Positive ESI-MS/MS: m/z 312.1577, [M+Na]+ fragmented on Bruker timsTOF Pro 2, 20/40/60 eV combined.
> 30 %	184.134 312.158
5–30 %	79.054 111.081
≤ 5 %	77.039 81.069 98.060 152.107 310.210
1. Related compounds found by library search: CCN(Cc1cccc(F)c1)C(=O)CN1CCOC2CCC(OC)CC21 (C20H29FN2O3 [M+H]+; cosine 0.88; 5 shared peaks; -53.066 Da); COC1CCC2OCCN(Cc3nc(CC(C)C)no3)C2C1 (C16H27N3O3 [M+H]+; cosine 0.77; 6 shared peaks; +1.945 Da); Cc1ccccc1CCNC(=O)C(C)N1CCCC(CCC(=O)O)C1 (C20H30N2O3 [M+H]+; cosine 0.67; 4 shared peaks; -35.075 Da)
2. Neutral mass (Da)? 289.1678
3. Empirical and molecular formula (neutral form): C17H23NO3
4. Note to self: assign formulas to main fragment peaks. 184.134 C10H18NO2+; 111.081 C7H11O+; 79.054 C6H7+
5. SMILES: O=C(NCC(O)COCC1CC1)C1CC1c1ccccc1
6. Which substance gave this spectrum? N-[3-(cyclopropylmethoxy)-2-hydroxypropyl]-2-phenylcyclopropane-1-carboxamide
